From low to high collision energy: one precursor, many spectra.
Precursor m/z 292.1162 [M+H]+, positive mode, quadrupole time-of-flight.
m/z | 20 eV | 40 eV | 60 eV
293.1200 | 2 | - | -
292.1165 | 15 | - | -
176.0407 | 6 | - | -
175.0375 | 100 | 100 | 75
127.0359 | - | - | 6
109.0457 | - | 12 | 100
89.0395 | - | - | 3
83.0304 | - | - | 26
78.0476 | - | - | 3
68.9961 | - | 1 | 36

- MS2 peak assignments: 175.0375 C8H6F3O+
- Write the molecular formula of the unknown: C13H16F3NO3
- What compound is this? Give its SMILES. CN(Cc1ccc(OC(F)(F)F)cc1)C1COCC1O
